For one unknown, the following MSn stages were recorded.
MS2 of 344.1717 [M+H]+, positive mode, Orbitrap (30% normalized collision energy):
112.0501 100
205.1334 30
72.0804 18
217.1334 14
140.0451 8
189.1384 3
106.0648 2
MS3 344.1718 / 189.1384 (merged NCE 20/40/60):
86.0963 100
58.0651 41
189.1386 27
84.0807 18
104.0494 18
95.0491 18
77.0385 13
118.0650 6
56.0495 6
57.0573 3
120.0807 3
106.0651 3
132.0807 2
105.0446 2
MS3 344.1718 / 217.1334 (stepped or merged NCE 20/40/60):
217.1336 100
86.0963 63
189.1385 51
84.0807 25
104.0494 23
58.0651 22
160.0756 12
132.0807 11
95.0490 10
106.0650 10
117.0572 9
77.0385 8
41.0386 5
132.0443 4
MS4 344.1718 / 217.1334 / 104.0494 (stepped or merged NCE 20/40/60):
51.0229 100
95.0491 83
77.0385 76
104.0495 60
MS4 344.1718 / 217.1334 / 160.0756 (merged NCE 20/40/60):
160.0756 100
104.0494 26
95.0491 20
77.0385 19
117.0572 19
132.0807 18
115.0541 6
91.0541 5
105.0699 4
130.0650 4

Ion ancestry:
C17H22N5O3+, minus C5H5N3O3 gives C12H17N2+
C17H22N5O3+, minus C4H5N3O2 gives C13H17N2O+, minus C6H11NO gives C7H6N+
C17H22N5O3+, minus C4H5N3O2 gives C13H17N2O+, minus C3H7N gives C10H10NO+
Give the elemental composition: C17H21N5O3. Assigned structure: CCN(C(=O)Cn1ncn(C)c1=O)C1CCN(c2ccccc2)C1=O.
